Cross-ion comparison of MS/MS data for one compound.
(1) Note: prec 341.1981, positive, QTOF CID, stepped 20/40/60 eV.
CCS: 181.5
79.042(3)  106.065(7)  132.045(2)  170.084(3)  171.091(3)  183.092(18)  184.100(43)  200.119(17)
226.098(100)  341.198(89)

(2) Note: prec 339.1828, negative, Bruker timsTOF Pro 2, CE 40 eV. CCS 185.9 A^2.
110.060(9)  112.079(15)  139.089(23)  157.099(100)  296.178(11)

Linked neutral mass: 340.1908 from 341.1981 as [M+H]+, 340.1901 from 339.1828 as [M-H]-
Molecular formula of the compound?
C19H24N4O2
What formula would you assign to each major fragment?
from the [M-H]- precursor, 296.178 C18H22N3O-, 157.099 C7H13N2O2-, 139.089 C7H11N2O-, 112.079 C6H10NO-, 110.060 C6H8NO-
Output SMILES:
c1cc(CNC(=O)NCC2CCOCC2)ccc1Nc1ccncc1
